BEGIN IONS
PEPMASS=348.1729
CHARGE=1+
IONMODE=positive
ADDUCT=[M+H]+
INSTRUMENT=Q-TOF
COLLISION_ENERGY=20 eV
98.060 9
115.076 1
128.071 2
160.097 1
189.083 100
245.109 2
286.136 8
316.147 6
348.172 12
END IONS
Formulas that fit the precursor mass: C17H27ClFNO3 (-2.1 ppm), C18H22FN3O3 (+3.2 ppm), C18H22F5N (-4.7 ppm); 51 CHNOPSFCl formulas within 10 ppm. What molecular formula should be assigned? C18H22FN3O3. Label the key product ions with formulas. 286.136 C16H17FN3O+, 189.083 C11H10FN2+, 98.060 C5H8NO+. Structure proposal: COC1(C(=O)NC(C)c2ccc(-n3cccn3)c(F)c2)CCOCC1.
